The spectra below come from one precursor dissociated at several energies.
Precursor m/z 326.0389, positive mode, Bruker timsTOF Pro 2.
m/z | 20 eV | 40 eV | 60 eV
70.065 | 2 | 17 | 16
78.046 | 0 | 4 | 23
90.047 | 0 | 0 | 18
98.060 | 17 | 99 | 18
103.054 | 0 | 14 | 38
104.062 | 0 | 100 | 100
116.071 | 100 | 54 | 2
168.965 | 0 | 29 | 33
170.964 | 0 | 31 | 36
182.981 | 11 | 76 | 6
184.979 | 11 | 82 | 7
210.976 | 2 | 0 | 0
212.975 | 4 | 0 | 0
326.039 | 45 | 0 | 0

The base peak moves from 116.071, C5H10NO2+, at the lowest energy to 104.062, C8H8+, at the highest.
Precursor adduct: [M+H]+. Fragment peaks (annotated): 182.981 C8H8Br+; 168.965 C7H6Br+; 116.071 C5H10NO2+; 104.062 C8H8+; 103.054 C8H7+; 98.060 C5H8NO+; 90.047 C7H6+; 78.046 C6H6+. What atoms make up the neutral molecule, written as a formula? C14H16BrNO3. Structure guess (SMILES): O=C(O)C1CCN(C(=O)CCc2ccccc2Br)C1.
